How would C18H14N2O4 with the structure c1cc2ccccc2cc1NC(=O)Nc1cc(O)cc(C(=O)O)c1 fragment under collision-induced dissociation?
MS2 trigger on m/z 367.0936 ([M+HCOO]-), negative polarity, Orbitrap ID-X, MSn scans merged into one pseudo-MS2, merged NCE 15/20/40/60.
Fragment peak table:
|ProductMz|Relative intensity|label|
|:---|:---|:---|
|40.0190|0.09||
|41.0031|0.06||
|41.9983|0.22|CNO-|
|65.0394|0.03|C5H5-|
|65.9983|0.04||
|66.0347|0.29||
|67.0187|0.15||
|91.0187|0.08|C6H3O-|
|108.0453|0.74|C6H6NO-|
|134.0246|0.37|C7H4NO2-|
|142.0659|0.05|C10H8N-|
|152.0352|1.00|C7H6NO3-|
|178.0144|0.27|C8H4NO4-|
|321.0868|0.70|C18H13N2O4-|
